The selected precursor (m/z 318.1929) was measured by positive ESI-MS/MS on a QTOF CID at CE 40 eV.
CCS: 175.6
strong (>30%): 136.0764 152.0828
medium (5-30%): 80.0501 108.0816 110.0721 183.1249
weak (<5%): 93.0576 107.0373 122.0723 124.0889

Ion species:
[M+H]+
What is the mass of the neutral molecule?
317.1852
Determine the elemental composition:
C16H23N5O2
Neutral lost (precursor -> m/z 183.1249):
C8H9NO
Substance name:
N-methyl-2-propyl-N-{[(2S,3S)-3-(1H-1,2,4-triazol-5-yl)oxolan-2-yl]methyl}-1H-pyrrole-3-carboxamide
Proposed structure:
c1n[nH]c(C2CCOC2CN(C)C(=O)c2cc[nH]c2CCC)n1
